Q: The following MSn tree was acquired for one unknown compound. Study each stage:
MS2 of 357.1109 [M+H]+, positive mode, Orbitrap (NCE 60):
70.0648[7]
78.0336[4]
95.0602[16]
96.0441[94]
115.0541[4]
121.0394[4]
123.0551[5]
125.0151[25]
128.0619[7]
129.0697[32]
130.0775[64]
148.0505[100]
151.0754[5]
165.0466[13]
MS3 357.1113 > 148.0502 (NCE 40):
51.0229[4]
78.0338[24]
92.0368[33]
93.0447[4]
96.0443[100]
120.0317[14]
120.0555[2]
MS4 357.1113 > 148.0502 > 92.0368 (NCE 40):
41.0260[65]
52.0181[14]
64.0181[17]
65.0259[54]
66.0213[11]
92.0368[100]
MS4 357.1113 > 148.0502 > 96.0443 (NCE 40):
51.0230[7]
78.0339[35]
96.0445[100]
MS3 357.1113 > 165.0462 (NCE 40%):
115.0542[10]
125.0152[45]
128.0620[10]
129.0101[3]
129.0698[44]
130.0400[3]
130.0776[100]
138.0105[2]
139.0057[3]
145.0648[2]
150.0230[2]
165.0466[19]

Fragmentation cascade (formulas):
C18H18ClN4O2+ -(C11H12ClNO)-> C7H6N3O+ -(C2N2)-> C5H6NO+
C18H18ClN4O2+ -(C8H8N4O2)-> C10H10Cl+
MolecularFormula:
C18H17ClN4O2
Can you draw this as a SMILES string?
O=C(Cn1nc2ccccn2c1=O)N1CCCC1c1ccccc1Cl
